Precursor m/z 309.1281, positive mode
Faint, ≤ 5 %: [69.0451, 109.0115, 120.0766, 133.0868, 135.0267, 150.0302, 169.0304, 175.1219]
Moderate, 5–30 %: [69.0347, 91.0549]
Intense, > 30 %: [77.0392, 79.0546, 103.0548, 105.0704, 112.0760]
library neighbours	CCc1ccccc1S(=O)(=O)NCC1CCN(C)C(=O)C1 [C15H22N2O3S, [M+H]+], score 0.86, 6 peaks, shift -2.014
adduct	[M+H]+
candidate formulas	C12H21FN2O4S (+0.7 ppm), C15H20N2O3S (+4.4 ppm), C15H20F4S (-4.4 ppm), C13H22F2N2S2 (+5.1 ppm); 42 CHNOPSFCl formulas within 10 ppm
formula	C15H20N2O3S
diagnostic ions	91.0549 = benzyl/tropylium; 77.0392 = phenyl
smiles	CCc1ccccc1S(=O)(=O)N1CCN(C(=O)C2CC2)C1
instrument	Bruker timsTOF Pro 2
collision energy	60 eV
ccs	171.1
